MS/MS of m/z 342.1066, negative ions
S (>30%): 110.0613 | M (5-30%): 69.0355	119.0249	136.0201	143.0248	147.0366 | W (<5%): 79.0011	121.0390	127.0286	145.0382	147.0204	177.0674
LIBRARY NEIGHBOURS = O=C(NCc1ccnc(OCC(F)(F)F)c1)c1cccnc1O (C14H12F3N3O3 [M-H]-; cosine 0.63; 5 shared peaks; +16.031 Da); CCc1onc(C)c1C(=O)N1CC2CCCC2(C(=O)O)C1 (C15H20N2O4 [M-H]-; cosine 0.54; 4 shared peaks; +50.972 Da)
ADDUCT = [M-H]-
FORMULA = C15H16F3N3O3
FRAGMENTS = 147.0204 C7H3N2O2-, 143.0248 C8H3N2O-, 136.0201 C7H3FNO-, 121.0390 C6H5N2O-, 119.0249 C6H3N2O-, 110.0613 C6H8NO-, 79.0011 C2HF2O-
GROUPS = amide, pyridine, trifluoromethyl
SMILES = CCc1nc(C)c(C(=O)NCc2cccnc2OCC(F)(F)F)o1
NAME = 2-ethyl-4-methyl-N-{[2-(2,2,2-trifluoroethoxy)pyridin-3-yl]methyl}-1,3-oxazole-5-carboxamide
INSTRUMENT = Bruker timsTOF Pro 2
COLLISION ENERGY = 40 eV
CCS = 184.1
